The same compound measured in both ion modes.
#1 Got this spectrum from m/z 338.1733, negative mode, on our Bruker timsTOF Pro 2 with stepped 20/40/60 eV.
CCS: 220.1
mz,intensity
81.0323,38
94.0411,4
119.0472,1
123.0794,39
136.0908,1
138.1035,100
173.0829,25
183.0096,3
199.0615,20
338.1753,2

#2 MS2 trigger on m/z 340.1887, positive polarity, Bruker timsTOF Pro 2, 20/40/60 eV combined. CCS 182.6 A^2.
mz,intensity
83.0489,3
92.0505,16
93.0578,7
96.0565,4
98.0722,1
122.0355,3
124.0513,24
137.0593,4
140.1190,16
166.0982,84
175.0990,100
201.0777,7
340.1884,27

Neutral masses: 339.1806 from 338.1733 as [M-H]-; 339.1814 from 340.1887 as [M+H]+.
{"formula": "C17H21N7O", "fragments": "from the [M+H]+ precursor, 175.0990 C9H11N4+; 166.0982 C8H12N3O+; 140.1190 C7H14N3+; 124.0513 C5H6N3O+; 92.0505 C6H6N+", "smiles": "CCCc1cc(NC(=O)Nc2ccn(Cc3ccncc3)n2)n(C)n1"}
